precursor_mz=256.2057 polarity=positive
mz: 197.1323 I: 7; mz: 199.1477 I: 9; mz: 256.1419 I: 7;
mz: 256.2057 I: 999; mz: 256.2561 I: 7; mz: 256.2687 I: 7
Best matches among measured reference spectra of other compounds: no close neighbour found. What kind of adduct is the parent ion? [M+H]+. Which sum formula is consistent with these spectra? C18H25N. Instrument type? Orbitrap ID-X. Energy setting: NCE 20.
